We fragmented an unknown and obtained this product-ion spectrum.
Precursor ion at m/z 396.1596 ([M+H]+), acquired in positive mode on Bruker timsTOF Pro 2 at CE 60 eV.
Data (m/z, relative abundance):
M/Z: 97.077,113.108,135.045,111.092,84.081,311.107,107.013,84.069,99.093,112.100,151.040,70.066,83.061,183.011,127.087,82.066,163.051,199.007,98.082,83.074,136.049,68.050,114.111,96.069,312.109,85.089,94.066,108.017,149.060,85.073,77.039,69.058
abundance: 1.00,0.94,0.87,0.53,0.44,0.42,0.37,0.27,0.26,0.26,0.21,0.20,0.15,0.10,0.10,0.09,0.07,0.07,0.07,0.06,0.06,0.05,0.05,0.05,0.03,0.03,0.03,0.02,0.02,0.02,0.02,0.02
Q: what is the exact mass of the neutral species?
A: 395.1515
Q: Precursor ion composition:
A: C18H26N3O5S+
Q: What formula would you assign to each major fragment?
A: 135.045 C8H7O2+, 113.108 C6H13N2+, 97.077 C5H9N2+
Q: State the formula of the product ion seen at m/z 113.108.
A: C6H13N2+
Q: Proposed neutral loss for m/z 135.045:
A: C10H19N3O3S
Q: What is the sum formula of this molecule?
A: C18H25N3O5S
Q: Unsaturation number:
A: 8
Q: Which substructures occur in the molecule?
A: amide; tertiary amine; sulfonamide; benzene ring; piperazine
Q: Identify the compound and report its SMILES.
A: C=CCNC(=O)C(C)N1CCN(S(=O)(=O)c2ccc3c(c2)OCCO3)CC1
Q: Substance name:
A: 2-[4-(2,3-dihydro-1,4-benzodioxine-6-sulfonyl)piperazin-1-yl]-N-(prop-2-en-1-yl)propanamide
